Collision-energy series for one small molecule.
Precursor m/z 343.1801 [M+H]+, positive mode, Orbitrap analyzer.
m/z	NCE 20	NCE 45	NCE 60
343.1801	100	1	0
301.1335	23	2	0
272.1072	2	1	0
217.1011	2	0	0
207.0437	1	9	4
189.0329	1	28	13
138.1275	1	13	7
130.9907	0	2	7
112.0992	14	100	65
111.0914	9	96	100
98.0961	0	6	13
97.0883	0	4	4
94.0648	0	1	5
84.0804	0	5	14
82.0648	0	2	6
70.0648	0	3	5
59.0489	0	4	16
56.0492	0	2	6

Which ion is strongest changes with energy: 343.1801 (C15H27N4O3S+) at the low end, 111.0914 (C6H11N2+) at the high end.
{"fragments": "301.1335 C12H21N4O3S+, 189.0329 C6H9N2O3S+, 138.1275 C9H16N+, 112.0992 C6H12N2+, 111.0914 C6H11N2+, 98.0961 C6H12N+, 84.0804 C5H10N+, 59.0489 C3H7O+", "formula": "C15H26N4O3S", "smiles": "COCCn1cc(S(=O)(=O)N2CC(N3CCCC3)CC2C)cn1"}
